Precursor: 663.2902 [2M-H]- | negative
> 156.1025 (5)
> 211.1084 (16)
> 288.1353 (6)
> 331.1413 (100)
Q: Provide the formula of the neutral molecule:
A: C16H20N4O4
Q: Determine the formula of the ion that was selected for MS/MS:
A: C32H39N8O8-
Q: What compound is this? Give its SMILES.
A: O=C(O)CCC1CCCN(C(=O)Cn2nc3ccccn3c2=O)C1
Q: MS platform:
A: Bruker timsTOF Pro 2
Q: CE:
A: 40 eV
Q: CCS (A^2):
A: 240.1
